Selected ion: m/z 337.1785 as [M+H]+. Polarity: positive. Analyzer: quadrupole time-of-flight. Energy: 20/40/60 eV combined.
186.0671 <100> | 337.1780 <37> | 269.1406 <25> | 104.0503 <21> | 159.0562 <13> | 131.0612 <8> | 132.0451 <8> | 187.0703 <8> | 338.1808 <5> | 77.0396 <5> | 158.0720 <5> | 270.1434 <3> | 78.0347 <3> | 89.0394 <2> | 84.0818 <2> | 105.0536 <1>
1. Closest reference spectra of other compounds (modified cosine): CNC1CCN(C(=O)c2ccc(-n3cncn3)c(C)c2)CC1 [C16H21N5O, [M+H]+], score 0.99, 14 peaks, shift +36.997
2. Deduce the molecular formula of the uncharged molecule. C18H20N6O
3. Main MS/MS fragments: 269.1406 C15H17N4O+; 186.0671 C10H8N3O+; 159.0562 C9H7N2O+; 131.0612 C8H7N2+; 104.0503 C7H6N+
4. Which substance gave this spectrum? 1-[3-methyl-4-(1H-1,2,4-triazol-1-yl)benzoyl]-3-(1H-pyrazol-1-yl)piperidine
5. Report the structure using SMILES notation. Cc1cc(C(=O)N2CCCC(n3cccn3)C2)ccc1-n1cncn1
